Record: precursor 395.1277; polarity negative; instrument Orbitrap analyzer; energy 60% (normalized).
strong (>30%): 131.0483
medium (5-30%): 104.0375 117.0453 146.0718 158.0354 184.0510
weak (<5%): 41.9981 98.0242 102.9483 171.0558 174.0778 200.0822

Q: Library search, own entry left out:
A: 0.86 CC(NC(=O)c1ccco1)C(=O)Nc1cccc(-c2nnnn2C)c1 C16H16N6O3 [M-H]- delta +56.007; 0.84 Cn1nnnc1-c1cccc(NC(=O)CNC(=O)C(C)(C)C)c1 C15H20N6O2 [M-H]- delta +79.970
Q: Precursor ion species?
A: [M-H]-
Q: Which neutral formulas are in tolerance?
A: C16H21ClF4N4O (+2.5 ppm), C19H20N6O2S (-4.7 ppm), C22H24N2OS2 (+5.0 ppm); 80 CHNOPSFCl formulas within 5 ppm
Q: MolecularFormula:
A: C19H20N6O2S
Q: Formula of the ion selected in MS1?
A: C19H19N6O2S-
Q: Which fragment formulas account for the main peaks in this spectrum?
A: 174.0778 C8H8N5-, 171.0558 C10H7N2O-, 41.9981 CNO-
Q: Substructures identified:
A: amide, benzene ring, thiophene
Q: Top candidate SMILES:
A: Cn1nnnc1-c1cccc(NC(=O)CCC(=O)N2CCc3sccc3C2)c1
